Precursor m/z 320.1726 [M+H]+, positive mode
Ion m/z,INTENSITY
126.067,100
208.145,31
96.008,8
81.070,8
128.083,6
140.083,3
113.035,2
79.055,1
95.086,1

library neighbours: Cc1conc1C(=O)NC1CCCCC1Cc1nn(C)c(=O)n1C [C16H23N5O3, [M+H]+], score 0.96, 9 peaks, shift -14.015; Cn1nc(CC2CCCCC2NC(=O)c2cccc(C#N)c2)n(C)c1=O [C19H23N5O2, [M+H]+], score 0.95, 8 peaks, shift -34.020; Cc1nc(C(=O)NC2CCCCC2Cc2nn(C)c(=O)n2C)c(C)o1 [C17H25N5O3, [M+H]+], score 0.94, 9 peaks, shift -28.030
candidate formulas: C15H21N5O3 (+2.8 ppm), C9H22N9O2P (+6.0 ppm), C15H24ClF2N3 (+8.3 ppm); 21 CHNOPSFCl formulas within 10 ppm
formula: C15H21N5O3
precursor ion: C15H22N5O3+
fragments: 208.145 C11H18N3O+, 128.083 C5H10N3O+, 126.067 C5H8N3O+, 96.008 C4H2NO2+, 81.070 C6H9+
groups: amide
smiles: Cn1nc(CC2CCCCC2NC(=O)c2cocn2)n(C)c1=O
instrument: Bruker timsTOF Pro 2
collision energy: 40 eV
ccs: 174.9
